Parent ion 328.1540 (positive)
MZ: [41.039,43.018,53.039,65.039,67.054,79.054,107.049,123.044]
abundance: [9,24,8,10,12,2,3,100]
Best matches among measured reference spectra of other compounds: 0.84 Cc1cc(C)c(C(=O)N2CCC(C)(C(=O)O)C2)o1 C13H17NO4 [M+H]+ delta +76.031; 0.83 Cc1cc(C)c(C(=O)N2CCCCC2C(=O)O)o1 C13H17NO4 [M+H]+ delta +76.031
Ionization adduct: [M+H]+
What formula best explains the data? C19H21NO4
Which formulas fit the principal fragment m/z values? 123.044 C7H7O2+; 67.054 C5H7+; 43.018 C2H3O+
Single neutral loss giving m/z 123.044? C12H15NO2
Elucidated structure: Cc1coc(C)c1C(=O)CC1(O)C(=O)N(C(C)C)c2ccccc21
Instrument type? Orbitrap ID-X, MSn scans merged into one pseudo-MS2
Collision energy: stepped or merged NCE 15/20/40/60
